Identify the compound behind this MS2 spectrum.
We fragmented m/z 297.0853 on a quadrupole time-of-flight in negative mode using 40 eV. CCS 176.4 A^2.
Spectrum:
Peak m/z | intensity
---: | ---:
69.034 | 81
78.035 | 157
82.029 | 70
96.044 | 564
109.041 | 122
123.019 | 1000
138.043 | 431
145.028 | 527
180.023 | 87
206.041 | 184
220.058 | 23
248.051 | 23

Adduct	[M-H]-
Neutral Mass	298.0929
Precursor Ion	C14H12F3N2O2-
Fragments	145.028 C7H4F3-; 138.043 C6H6N2O2-; 123.019 C5H3N2O2-; 96.044 C5H6NO-; 78.035 C5H4N-
Formula	C14H13F3N2O2
Rdbe	8
Groups	amide; benzene ring; trifluoromethyl
Smiles	Cc1noc(C)c1C(=O)NCc1ccc(C(F)(F)F)cc1
